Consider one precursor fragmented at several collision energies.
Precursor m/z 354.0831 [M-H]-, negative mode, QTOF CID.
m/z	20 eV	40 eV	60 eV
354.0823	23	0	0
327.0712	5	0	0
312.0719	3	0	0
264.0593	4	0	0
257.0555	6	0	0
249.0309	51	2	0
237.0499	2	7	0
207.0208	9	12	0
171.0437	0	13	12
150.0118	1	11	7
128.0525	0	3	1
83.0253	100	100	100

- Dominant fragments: 150.0118 C8H5ClN-; 83.0253 C3H3N2O-
- Determine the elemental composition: C16H16ClF2N3O2
- What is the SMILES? C1(F)(F)CCC(C(=O)NC(c2ccc(Cl)cc2)c2noc(C)n2)C1
